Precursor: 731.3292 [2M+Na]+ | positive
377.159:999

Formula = C19H22N4O3
Fragments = 377.159 C19H22N4NaO3+
Instrument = Bruker timsTOF Pro 2
Collision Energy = stepped 20/40/60 eV
Ccs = 269.0
